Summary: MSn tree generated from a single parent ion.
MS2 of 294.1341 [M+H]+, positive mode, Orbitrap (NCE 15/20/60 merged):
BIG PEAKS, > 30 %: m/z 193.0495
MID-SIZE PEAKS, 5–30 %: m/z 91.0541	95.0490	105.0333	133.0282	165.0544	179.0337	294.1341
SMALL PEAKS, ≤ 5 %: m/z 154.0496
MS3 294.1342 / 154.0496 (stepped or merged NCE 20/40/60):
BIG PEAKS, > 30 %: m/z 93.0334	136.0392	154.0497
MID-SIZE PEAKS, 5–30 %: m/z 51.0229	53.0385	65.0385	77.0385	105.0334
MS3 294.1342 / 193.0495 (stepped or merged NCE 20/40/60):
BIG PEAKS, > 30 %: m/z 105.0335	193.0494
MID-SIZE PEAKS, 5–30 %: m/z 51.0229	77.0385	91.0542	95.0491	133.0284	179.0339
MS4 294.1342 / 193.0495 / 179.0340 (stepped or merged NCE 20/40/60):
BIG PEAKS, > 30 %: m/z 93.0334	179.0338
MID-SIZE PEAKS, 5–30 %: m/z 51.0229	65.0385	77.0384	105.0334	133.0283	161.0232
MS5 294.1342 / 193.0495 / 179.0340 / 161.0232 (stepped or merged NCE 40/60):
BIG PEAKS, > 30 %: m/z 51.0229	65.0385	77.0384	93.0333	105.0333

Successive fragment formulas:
C15H20NO5+, minus C5H11NO gives C10H9O4+, minus CH2 gives C9H7O4+, minus H2O gives C9H5O3+
formula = C15H19NO5
smiles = C1(CNC(=O)c2cc(C(=O)O)c(OC)cc2C)CCCO1
